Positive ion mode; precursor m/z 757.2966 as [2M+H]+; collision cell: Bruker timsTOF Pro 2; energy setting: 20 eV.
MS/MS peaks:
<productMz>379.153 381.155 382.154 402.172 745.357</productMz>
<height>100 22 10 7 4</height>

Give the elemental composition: C18H23ClN4O3. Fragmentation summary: 379.153 C18H24ClN4O3+.
